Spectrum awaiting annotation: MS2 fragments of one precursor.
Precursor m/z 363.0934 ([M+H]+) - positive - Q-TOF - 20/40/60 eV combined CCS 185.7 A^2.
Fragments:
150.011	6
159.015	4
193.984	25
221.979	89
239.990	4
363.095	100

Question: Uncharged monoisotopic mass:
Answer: 362.0856
Question: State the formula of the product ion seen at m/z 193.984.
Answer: C9H5ClNS+
Question: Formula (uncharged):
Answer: C18H19ClN2O2S
Question: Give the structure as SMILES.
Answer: C1COCC2(C1)CCN(C(=O)c1csc(-c3ccccc3Cl)n1)C2
Question: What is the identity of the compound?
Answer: 2-[2-(2-chlorophenyl)-1,3-thiazole-4-carbonyl]-7-oxa-2-azaspiro[4.5]decane
